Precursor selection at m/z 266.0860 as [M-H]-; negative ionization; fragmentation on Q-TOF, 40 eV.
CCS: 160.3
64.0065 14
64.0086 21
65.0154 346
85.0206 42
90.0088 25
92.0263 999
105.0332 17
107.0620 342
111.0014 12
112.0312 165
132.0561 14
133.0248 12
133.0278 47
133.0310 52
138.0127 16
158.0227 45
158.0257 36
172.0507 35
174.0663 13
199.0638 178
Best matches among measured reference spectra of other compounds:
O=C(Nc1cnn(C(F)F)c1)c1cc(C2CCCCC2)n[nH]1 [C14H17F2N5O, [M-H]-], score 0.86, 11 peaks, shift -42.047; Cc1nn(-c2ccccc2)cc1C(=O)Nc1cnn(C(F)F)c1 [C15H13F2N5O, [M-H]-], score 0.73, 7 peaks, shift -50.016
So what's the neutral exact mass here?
267.0932
Formula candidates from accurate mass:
C11H11F2N5O (+0.4 ppm), C11H19F2NS2 (+2.2 ppm), C8H12F3N5O2 (-3.9 ppm); 17 CHNOPSFCl formulas within 10 ppm
Q: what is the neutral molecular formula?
C11H11F2N5O
Annotated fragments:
158.0227 C7H2N4O-, 133.0278 C6H3N3O-, 112.0312 C4H3FN3-
Best-matching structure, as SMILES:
O=C(Nc1cnn(C(F)F)c1)c1cc(C2CC2)[nH]n1
